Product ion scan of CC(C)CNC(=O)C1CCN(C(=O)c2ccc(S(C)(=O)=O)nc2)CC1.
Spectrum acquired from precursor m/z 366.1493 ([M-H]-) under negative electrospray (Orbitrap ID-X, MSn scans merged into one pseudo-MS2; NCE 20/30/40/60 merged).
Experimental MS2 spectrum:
**TALL [over 30%]** 41.9982 [CNO-], 44.9978, 78.9855 [CH3O2S-], 92.0506 [C6H6N-], 199.0180 [C7H7N2O3S-], 366.1508 [C17H24N3O4S-]
**MEDIUM [5 to 30%]** 63.9621 [O2S-], 156.0119 [C6H6NO2S-]
